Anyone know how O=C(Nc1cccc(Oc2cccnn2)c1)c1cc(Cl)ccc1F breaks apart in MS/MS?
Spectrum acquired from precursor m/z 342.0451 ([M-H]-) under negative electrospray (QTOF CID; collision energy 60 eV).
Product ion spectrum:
Mz:65.016; i:5 / Mz:114.036; i:5 / Mz:115.019; i:13 / Mz:128.991; i:63; label:C6H3ClF- / Mz:134.025; i:100; label:C7H4NO2- / Mz:139.028; i:5 / Mz:156.033; i:6 / Mz:158.022; i:12 / Mz:169.043; i:6 / Mz:197.027; i:9 / Mz:207.030; i:8 / Mz:215.016; i:9
Collision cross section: 181.3
